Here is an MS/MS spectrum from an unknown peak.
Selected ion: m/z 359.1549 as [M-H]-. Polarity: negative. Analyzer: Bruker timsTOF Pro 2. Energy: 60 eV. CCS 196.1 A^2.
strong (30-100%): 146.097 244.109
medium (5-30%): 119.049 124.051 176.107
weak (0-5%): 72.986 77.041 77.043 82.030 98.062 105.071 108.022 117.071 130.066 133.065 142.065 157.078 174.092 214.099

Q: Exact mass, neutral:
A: 360.1620
Q: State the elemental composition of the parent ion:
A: C18H23N4O2S-
Q: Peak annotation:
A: 176.107 C11H14NO-, 146.097 C10H12N-, 119.049 C8H7O-
Q: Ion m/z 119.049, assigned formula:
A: C8H7O-
Q: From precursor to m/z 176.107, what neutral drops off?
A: C7H9N3OS
Q: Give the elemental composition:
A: C18H24N4O2S
Q: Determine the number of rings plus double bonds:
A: 9
Q: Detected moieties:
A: urea, benzene ring, morpholine
Q: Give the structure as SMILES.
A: CCCCc1nnc(NC(=O)N2CCOC(C)(c3ccccc3)C2)s1
